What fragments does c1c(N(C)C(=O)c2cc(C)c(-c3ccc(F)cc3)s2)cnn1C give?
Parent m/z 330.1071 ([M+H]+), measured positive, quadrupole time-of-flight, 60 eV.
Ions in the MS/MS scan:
strong (>30%): 147.0608
medium (5-30%): 127.0545 146.0530 219.0282
weak (<5%): 110.0718 145.0452 171.0268 189.0170
CCS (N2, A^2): 177.6
